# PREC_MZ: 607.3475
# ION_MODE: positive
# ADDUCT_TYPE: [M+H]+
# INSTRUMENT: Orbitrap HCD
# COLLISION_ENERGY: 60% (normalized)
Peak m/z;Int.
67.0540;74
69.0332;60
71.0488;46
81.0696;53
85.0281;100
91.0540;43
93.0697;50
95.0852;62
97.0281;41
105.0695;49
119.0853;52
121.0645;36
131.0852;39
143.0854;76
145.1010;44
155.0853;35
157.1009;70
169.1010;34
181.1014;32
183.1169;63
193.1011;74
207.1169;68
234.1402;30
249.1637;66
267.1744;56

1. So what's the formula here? C33H50O10
2. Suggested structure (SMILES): C1(O)CC2(C)C(CC3OC(CCC(=C)COC4OC(CO)C(O)C(O)C4O)=C(C)C32)C2CC=C3CC(O)CC(O)C3(C)C12
3. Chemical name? (1beta,3beta,9xi,11alpha,14xi)-1,3,11-Trihydroxyfurosta-5,20(22),25-trien-27-yl beta-D-glucopyranoside
